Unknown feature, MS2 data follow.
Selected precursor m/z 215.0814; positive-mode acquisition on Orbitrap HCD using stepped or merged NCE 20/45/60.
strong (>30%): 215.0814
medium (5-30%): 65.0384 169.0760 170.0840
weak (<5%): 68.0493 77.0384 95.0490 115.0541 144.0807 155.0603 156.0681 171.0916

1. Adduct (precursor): [M+H]+
2. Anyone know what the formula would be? C12H10N2O2
3. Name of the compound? 4-(6-METHYLPYRIDAZIN-3-YL)BENZOIC ACID
4. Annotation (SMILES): Cc1ccc(-c2ccc(C(=O)O)cc2)nn1
